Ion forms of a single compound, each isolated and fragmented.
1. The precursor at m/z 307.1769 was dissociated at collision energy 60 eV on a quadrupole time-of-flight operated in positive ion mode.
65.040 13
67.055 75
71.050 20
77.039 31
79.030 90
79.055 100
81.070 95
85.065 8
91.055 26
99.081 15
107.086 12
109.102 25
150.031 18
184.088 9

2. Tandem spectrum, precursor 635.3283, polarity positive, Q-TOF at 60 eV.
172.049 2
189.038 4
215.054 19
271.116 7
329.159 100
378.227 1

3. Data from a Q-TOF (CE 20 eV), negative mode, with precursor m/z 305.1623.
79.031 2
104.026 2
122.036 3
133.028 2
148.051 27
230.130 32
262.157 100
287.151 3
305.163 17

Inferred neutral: 306.1696 from 307.1769 as [M+H]+; 306.1695 from 635.3283 as [2M+Na]+; 306.1696 from 305.1623 as [M-H]-
{"formula": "C15H22N4O3", "fragments": "from the [M-H]- precursor, 262.157 C14H20N3O2-; 230.130 C13H16N3O-; 148.051 C7H6N3O-; 122.036 C5H4N3O-", "smiles": "C(=O)(NC1CC(OC)C1(CC)CC)c1nccnc1C(N)=O"}
